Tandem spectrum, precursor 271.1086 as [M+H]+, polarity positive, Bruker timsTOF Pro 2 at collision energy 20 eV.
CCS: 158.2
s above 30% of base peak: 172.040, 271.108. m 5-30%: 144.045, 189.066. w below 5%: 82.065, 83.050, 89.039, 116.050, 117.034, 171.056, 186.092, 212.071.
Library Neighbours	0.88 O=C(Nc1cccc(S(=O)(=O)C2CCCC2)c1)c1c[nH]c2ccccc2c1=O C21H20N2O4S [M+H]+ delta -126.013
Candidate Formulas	C9H20Cl2N4O (-0.3 ppm), C15H14N2O3 (+3.3 ppm), C13H16F2N2S (+4.1 ppm), C15H17ClF2 (+9.8 ppm); 28 CHNOPSFCl formulas within 10 ppm
Formula	C15H14N2O3
Groups	amide; benzene ring; morpholine
Smiles	O=C(c1ocnc1-c1ccccc1)N1C2COCC1C2
